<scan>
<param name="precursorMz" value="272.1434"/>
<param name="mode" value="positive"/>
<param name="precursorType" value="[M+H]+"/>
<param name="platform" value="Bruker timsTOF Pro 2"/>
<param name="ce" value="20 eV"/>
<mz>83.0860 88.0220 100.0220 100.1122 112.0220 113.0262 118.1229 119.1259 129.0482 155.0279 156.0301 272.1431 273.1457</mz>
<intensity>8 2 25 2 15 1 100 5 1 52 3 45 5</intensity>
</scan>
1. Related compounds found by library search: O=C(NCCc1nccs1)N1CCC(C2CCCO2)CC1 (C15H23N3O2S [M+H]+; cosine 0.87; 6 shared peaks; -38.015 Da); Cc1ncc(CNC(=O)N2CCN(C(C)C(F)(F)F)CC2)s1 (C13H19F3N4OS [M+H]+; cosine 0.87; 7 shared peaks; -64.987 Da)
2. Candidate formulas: C10H15F2N7 (+1.6 ppm), C12H21N3O2S (+2.5 ppm), C10H23FNO4P (+4.6 ppm); 16 CHNOPSFCl formulas within 10 ppm
3. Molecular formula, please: C12H21N3O2S
4. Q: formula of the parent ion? C12H22N3O2S+
5. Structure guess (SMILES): Cc1ncc(CNC(=O)NC(CO)CC(C)C)s1
